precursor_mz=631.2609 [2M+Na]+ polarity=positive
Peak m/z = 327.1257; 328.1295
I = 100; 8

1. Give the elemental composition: C15H20N4OS
2. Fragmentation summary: 327.1257 C15H20N4NaOS+
3. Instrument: Bruker timsTOF Pro 2
4. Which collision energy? 20/40/60 eV combined
5. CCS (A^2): 260.9
